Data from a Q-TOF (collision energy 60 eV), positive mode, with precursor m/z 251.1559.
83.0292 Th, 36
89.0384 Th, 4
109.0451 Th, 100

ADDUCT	[M+H]+
NEUTRAL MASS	250.1481
FORMULA	C14H19FN2O
DIAGNOSTIC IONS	109.0451 = fluorobenzyl
SMILES	c1cc(F)cc(CN(C(=O)C(N)CC)C2CC2)c1
